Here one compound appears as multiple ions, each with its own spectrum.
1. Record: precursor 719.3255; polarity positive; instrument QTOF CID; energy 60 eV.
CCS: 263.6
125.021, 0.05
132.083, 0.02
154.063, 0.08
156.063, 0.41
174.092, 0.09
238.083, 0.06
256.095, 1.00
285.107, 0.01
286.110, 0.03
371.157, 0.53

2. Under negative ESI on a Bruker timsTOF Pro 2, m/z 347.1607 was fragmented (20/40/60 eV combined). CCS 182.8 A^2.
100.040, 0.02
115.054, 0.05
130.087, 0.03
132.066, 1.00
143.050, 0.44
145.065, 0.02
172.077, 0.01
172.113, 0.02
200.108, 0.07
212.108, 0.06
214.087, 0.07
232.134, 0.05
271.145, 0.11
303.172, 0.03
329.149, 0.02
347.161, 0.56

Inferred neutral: 348.1681 from 719.3255 as [2M+Na]+, 348.1680 from 347.1607 as [M-H]-
{"formula": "C18H24N2O5", "fragments": "from the [2M+Na]+ precursor, 371.157 C18H24N2NaO5+, 256.095 C13H15NNaO3+, 174.092 C11H12NO+, 156.063 C5H11NNaO3+, 154.063 C9H9NNa+", "smiles": "C(C)(=O)N1CCc2ccccc2C1CC(=O)N(CCOC)CC(=O)O"}
